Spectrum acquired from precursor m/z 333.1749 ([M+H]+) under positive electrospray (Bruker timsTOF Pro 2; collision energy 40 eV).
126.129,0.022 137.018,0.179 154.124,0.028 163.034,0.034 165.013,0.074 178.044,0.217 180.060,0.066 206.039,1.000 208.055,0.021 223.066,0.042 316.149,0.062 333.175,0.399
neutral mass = 332.1671
formula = C17H24N4OS
rdbe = 8
smiles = Cc1nc(N)c2c(C)c(C(=O)N3CC(C)CCCC3C)sc2n1
name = 6-(2,6-dimethylazepane-1-carbonyl)-2,5-dimethylthieno[2,3-d]pyrimidin-4-amine
